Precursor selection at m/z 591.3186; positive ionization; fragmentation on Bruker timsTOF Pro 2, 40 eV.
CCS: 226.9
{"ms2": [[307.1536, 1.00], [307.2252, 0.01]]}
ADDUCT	[2M+Na]+
FORMULA	C16H20N4O
PRECURSOR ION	C32H40N8NaO2+
FRAGMENTS	307.1536 C16H20N4NaO+
